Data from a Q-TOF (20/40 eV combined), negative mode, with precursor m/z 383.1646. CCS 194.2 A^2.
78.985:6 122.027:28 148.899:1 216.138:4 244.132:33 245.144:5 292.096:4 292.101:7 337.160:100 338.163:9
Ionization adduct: [M+HCOO]-. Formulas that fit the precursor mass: C17H26N2O3S (0.0 ppm), C16H28ClFO4 (+1.1 ppm), C7H22ClF3N10 (-1.6 ppm), C20H22F4 (+1.9 ppm), C25H22O (-2.0 ppm); 43 CHNOPSFCl formulas within 10 ppm. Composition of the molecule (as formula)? C17H26N2O3S. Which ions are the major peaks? 337.160 C17H25N2O3S-; 292.101 C15H18NO3S-; 216.138 C14H18NO-; 122.027 C3H8NO2S-; 78.985 CH3O2S-. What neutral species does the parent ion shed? CH2O2 (formic acid from the adduct) to 337.160. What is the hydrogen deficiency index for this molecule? 6. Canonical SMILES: c1cccc(C2CCC(CNC(=O)CS(=O)(=O)N(C)C)CC2)c1.
